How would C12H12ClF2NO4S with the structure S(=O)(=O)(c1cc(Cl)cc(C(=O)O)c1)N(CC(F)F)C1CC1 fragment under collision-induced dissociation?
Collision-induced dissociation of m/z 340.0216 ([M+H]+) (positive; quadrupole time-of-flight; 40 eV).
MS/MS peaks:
strong (>30%): 70.065 120.062
medium (5-30%): 99.000 106.048
weak (<5%): 73.044 80.048 80.051 121.071 154.989
Collision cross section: 165.7
